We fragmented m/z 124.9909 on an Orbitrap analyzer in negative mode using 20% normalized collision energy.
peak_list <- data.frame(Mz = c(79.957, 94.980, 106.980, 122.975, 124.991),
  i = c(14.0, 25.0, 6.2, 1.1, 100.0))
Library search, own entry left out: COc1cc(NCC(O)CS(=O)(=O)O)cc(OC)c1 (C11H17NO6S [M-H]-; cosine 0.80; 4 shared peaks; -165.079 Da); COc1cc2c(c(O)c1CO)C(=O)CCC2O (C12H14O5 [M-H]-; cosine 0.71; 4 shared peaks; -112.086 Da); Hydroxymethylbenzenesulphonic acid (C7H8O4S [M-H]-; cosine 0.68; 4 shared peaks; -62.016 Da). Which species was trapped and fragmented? [M-H]-. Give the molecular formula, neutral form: C2H6O4S. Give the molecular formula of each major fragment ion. 106.980 C2H3O3S-; 94.980 CH3O3S-; 79.957 O3S-. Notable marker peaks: 79.957 = SO3 radical anion. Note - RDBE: 0. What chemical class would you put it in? Organosulfonic acids and derivatives. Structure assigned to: Isethionic acid. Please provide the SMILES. O=S(=O)(O)CCO.
